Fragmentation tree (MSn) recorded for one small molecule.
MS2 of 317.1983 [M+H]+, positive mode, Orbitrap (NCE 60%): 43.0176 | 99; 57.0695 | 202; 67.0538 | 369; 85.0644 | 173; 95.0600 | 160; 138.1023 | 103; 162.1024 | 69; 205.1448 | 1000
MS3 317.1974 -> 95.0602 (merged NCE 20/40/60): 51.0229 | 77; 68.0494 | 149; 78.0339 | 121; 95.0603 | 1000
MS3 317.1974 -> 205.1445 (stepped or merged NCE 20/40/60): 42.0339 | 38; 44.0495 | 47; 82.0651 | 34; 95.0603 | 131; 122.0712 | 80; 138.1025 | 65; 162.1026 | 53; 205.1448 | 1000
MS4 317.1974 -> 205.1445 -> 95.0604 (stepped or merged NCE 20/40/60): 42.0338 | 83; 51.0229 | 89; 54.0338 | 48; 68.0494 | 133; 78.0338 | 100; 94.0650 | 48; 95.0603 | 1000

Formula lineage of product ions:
C17H25N4O2+ -(C12H18N2O2)-> C5H7N2+
C17H25N4O2+ -(C6H8O2)-> C11H17N4+ -(C6H10N2)-> C5H7N2+
{"formula": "C17H24N4O2", "smiles": "Cc1ccc(N2CC3CN(C(=O)C4CCOCC4)CC3C2)nn1"}
